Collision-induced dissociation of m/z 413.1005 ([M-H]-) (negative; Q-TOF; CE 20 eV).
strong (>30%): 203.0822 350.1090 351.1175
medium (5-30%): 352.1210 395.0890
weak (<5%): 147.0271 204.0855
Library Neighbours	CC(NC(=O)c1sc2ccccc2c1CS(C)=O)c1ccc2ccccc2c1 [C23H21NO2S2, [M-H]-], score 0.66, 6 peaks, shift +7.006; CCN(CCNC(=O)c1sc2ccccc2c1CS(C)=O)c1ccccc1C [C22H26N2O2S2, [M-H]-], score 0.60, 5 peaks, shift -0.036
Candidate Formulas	C19H22ClF2N2O2P (+0.5 ppm), C21H22N2O3S2 (+1.4 ppm), C18H21ClF2N4OS (-3.6 ppm), C14H23ClN2O10 (+8.8 ppm), C12H23ClF4N4O3S (-9.1 ppm); 231 CHNOPSFCl formulas within 10 ppm
Formula	C21H22N2O3S2
Rdbe	12
Groups	amide; benzene ring; thiophene
Smiles	CCNC(=O)c1cccc(CNC(=O)c2sc3ccccc3c2CS(C)=O)c1
Name	N-{[3-(ethylcarbamoyl)phenyl]methyl}-3-(methanesulfinylmethyl)-1-benzothiophene-2-carboxamide
